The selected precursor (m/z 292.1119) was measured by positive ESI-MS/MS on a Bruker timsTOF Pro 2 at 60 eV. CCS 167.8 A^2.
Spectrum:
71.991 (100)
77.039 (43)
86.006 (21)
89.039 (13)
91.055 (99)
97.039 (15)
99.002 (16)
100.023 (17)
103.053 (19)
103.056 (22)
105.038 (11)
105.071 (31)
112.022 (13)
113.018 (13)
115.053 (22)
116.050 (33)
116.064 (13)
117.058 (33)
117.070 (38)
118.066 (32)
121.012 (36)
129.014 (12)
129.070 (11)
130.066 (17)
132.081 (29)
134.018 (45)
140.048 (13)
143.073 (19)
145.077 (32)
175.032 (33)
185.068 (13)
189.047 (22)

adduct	[M+H]+
neutral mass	291.1041
precursor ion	C14H18N3O2S+
fragments	117.070 C9H9+, 91.055 C7H7+, 77.039 C6H5+
diagnostic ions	91.055 = benzyl/tropylium; 77.039 = phenyl
formula	C14H17N3O2S
rdbe	8
groups	methoxy, aniline nitrogen, benzene ring, morpholine
smiles	COCc1nsc(N2CCOC(c3ccccc3)C2)n1
